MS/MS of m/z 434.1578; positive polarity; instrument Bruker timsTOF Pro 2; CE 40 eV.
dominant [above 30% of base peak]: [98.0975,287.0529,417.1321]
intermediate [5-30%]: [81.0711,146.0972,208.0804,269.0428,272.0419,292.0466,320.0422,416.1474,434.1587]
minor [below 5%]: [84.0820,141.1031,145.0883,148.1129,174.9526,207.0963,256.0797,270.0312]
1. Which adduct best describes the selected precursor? [M+H]+
2. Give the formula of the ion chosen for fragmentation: C21H28N3O3S2+
3. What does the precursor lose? H3N (ammonia) to 417.1321
4. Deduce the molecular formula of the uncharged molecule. C21H27N3O3S2
5. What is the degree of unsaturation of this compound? 10
6. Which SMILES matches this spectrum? Cc1ccc2c(c1)CCN(S(=O)(=O)c1ccsc1C(=O)NCC1CCCCN1)C2
